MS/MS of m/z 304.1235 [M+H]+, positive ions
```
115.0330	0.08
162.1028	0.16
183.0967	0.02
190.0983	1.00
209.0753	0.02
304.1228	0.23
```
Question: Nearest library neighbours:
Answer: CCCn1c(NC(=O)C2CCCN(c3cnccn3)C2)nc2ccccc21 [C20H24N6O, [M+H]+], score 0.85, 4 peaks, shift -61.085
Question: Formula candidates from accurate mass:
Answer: C8H16F3N5O4 (+2.6 ppm), C14H17N5OS (+2.8 ppm), C13H19ClFN3O2 (+4.1 ppm); 34 CHNOPSFCl formulas within 10 ppm
Question: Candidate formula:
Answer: C14H17N5OS
Question: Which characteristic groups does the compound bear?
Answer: amide; piperidine; thiazole
Question: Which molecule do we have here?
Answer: N-(5-methyl-1,3-thiazol-2-yl)-1-(pyrazin-2-yl)piperidine-3-carboxamide
Question: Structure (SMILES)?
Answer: Cc1cnc(NC(=O)C2CCCN(c3cnccn3)C2)s1
Question: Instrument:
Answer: Bruker timsTOF Pro 2
Question: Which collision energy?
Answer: 20 eV
Question: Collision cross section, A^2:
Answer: 166.6
